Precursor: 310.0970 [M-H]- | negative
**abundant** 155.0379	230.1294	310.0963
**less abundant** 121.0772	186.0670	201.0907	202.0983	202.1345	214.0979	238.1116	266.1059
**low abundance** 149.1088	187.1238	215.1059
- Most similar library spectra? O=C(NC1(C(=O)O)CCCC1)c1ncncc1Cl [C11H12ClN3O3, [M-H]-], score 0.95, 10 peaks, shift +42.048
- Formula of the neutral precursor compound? C14H18ClN3O3
- Which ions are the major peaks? 266.1059 C13H17ClN3O-, 238.1116 C12H17ClN3-, 230.1294 C13H16N3O-, 202.1345 C12H16N3-, 202.0983 C11H12N3O-, 186.0670 C10H8N3O-, 155.0379 C7H8ClN2-, 121.0772 C7H9N2-
- Neutral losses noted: CO2 (carbon dioxide) to 266.1059
- double_bond_equivalents: 7
- In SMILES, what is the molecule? CC(C)c1ncc(Cl)c(C(=O)NC2(C(=O)O)CCCC2)n1
- Instrument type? Bruker timsTOF Pro 2
- CE: 20/40/60 eV combined
- Collision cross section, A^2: 177.4
